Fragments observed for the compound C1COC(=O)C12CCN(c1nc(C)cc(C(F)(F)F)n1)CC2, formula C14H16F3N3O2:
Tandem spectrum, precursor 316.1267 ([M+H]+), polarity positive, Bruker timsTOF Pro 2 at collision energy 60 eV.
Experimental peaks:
BEGIN PEAKS
(286.0802; 7);
(242.0904; 18);
(240.0752; 78);
(216.0752; 7);
(190.0596; 100);
(170.0531; 30);
(161.0332; 43);
(143.0425; 41);
(141.0266; 8);
(128.0312; 8);
(123.0358; 7);
(116.0315; 16)
END PEAKS
